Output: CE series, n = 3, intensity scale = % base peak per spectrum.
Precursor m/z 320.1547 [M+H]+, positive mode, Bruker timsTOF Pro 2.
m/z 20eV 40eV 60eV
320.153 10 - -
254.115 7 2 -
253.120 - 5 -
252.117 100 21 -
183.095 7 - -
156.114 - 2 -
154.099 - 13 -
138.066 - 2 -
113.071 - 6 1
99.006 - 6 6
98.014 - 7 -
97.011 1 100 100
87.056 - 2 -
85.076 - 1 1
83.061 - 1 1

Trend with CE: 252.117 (C12H18N3OS+) dominant early, 97.011 (C5H5S+) dominant late.
Fragments	252.117 C12H18N3OS+, 154.099 C7H12N3O+, 97.011 C5H5S+
Formula	C15H21N5OS
Smiles	O=C(NCCn1ccnc1)N1CCN(Cc2ccsc2)CC1
Name	N-[2-(1H-imidazol-1-yl)ethyl]-4-[(thiophen-3-yl)methyl]piperazine-1-carboxamide
